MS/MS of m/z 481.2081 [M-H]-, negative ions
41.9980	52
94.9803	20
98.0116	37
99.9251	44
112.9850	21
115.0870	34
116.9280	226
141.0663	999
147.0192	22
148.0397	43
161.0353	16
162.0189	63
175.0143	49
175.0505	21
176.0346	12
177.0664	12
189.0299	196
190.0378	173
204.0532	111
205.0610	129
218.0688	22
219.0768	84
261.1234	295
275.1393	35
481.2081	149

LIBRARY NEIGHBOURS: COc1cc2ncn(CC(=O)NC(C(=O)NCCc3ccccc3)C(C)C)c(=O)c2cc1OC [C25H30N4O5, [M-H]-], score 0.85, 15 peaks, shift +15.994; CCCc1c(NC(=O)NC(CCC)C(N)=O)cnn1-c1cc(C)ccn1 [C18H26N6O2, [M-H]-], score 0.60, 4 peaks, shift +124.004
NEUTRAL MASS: 482.2165
FORMULA: C25H30N4O6
FRAGMENTS: 261.1234 C14H17N2O3-; 205.0610 C10H9N2O3-; 190.0378 C9H6N2O3-; 189.0299 C9H5N2O3-; 141.0663 C6H9N2O2-
DIAGNOSTIC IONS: 41.9980 = cyanate
SMILES: COc1cc2ncn(CC(=O)NC(C(=O)NCCc3ccc(O)cc3)C(C)C)c(=O)c2cc1OC
INSTRUMENT: Orbitrap ID-X
COLLISION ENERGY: NCE 20/30/60 merged
